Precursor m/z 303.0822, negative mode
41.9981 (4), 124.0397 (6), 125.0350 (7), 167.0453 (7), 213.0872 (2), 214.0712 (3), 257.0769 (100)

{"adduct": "[M+HCOO]-", "formula": "C10H14N2O6", "fragments": "257.0769 C10H13N2O6-, 167.0453 C7H7N2O3-, 125.0350 C5H5N2O2-", "np_class": "Carbohydrates > Nucleosides", "name": "5-Methyluridine", "smiles": "Cc1cn(C2OC(CO)C(O)C2O)c(=O)[nH]c1=O", "instrument": "Orbitrap ID-X", "collision_energy": "NCE 20"}
